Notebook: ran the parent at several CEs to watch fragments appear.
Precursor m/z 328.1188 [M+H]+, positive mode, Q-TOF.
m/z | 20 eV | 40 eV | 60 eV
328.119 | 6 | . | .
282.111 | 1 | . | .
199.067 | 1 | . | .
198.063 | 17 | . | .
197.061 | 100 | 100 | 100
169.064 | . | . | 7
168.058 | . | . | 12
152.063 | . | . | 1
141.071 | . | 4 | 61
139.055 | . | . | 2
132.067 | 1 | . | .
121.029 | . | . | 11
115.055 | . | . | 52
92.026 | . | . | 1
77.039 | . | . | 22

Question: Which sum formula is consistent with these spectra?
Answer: C18H17NO5
Question: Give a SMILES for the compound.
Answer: O=C(O)C1CN(C(=O)c2ccccc2Oc2ccccc2)CCO1
